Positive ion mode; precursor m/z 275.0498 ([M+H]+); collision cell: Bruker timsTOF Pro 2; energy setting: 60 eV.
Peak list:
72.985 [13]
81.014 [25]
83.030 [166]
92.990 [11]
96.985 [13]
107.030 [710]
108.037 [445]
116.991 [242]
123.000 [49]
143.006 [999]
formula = C13H8ClFN4
groups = nitrile; benzene ring; imidazole; pyrazole; aryl fluoride; aryl chloride
smiles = N#Cc1cnn2ccn(Cc3cc(F)ccc3Cl)c12
